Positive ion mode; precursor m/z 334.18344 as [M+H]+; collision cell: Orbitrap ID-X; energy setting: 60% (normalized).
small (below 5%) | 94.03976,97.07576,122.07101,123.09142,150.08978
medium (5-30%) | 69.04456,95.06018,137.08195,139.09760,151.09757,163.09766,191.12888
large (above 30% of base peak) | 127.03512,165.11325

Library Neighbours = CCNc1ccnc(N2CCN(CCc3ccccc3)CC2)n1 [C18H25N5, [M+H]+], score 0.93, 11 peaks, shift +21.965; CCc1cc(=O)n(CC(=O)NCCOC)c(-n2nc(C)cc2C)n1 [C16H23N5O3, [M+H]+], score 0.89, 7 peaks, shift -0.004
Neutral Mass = 333.1765
Candidate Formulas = C17H21F2N5 (-1.0 ppm), C16H25F2NO4 (+3.0 ppm), C14H27F4NOS (+3.6 ppm), C16H28FNO3S (-3.7 ppm), C14H22F3N5O (-4.4 ppm); 12 CHNOPSFCl formulas within 5 ppm
Formula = C17H21F2N5
Smiles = c1cc(NCC)nc(N2CCN(Cc3ccc(F)c(F)c3)CC2)n1
